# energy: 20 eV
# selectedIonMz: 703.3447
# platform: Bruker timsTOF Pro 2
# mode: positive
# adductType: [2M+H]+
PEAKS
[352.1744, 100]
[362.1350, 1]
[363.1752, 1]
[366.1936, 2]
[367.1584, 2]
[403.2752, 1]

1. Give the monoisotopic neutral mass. 351.1682
2. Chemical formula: C18H25NO6
3. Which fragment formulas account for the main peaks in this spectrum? 352.1744 C18H26NO6+
